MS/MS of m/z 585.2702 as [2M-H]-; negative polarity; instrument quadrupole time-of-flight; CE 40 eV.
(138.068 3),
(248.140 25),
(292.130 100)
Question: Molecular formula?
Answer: C14H19N3O4
Question: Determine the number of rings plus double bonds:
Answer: 7
Question: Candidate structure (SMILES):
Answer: CCc1cc(C(=O)N2CC3COCCC3(C(=O)O)C2)n[nH]1
Question: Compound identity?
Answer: (3aS,7aS)-2-(5-ethyl-1H-pyrazole-3-carbonyl)-octahydropyrano[3,4-c]pyrrole-7a-carboxylic acid
